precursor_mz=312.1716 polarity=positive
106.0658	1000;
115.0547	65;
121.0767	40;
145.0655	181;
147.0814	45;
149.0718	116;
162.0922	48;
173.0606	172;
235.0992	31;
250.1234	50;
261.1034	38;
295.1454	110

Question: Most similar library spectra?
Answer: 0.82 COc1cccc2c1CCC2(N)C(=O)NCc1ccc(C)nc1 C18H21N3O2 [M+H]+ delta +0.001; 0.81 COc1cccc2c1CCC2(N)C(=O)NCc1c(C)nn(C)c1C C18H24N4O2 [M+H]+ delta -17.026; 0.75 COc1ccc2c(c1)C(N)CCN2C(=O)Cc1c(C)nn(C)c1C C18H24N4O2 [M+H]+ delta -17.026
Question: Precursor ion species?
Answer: [M+H]+
Question: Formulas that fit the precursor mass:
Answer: C15H22FN3O3 (-0.6 ppm), C18H21N3O2 (+3.0 ppm), C10H25N5O4S (+5.1 ppm), C13H21F4N3O (+7.2 ppm); 26 CHNOPSFCl formulas within 10 ppm
Question: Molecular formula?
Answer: C18H21N3O2
Question: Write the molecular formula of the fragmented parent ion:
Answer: C18H22N3O2+
Question: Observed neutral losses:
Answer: H3N (ammonia) to 295.1454
Question: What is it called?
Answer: 1-amino-4-methoxy-N-[(2-methylpyridin-3-yl)methyl]-2,3-dihydro-1H-indene-1-carboxamide
Question: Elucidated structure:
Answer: COc1cccc2c1CCC2(N)C(=O)NCc1cccnc1C
Question: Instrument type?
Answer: Bruker timsTOF Pro 2
Question: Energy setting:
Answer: 40 eV
Question: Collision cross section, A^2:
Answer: 176.2
